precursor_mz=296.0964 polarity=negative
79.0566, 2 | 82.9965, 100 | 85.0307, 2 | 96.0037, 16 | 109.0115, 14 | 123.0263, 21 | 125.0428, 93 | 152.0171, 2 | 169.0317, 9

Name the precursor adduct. [M-H]-
Possible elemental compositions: C14H19NO4S (+0.7 ppm), C7H14ClF2N9 (+2.7 ppm), C15H15N5S (-3.8 ppm), C12H16FN5OS (-7.7 ppm), C12H22ClFNO2P (-8.1 ppm); 33 CHNOPSFCl formulas within 10 ppm
What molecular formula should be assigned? C14H19NO4S
Which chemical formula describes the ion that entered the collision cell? C14H18NO4S-
What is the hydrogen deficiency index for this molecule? 6
Which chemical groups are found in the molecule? carboxylic acid; amide; morpholine; thiophene
SMILES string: CC(Cc1cccs1)C(=O)N1CCOC(CC(=O)O)C1
Instrument: Bruker timsTOF Pro 2
Which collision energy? 60 eV
CCS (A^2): 170.3
